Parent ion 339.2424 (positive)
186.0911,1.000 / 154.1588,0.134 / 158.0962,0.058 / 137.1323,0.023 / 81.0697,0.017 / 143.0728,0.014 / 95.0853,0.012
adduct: [M+H]+
candidate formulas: C12H28F2N8O (-0.9 ppm), C17H30F4N2 (+1.8 ppm), C22H30N2O (-2.0 ppm), C16H35ClN2O3 (+4.4 ppm); 8 CHNOPSFCl formulas within 5 ppm
formula: C22H30N2O
smiles: Cc1[nH]c2c(C)cccc2c(=O)c1CN1CC2(C)CC1CC(C)(C)C2
instrument: Orbitrap ID-X
collision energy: NCE 60%
